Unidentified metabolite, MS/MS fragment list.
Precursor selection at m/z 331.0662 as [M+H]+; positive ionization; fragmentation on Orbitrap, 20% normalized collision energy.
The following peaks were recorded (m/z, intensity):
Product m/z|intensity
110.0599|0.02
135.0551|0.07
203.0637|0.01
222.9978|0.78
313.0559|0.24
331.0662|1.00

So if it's [M+H]+, the molecule itself is 331.0662 - 1.0073 = 330.0589 Da.
Got 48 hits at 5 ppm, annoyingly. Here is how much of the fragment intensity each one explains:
C9H11ClN8O4 -0.8 ppm, 100%
C16H15N2O2PS -0.8 ppm, 100%
C10H14F3N2O5P -1.0 ppm, 100%
C17H15ClN2OS -1.3 ppm, 100%
Both C17H15ClN2OS and C9H11ClN8O4 annotate the same product ions, yet the formula is C17H15ClN2OS (-1.3 ppm, RDBE 11).
Fragment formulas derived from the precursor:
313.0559 C17H14ClN2S+, loss of water (H2O)
222.9978 C11H8ClOS+, loss of C6H8N2
135.0551 C7H7N2O+, loss of C10H9ClS
Answer: C17H15ClN2OS, C(=O)(NCc1ccccn1)c1sc2cc(CC)ccc2c1Cl
Alternative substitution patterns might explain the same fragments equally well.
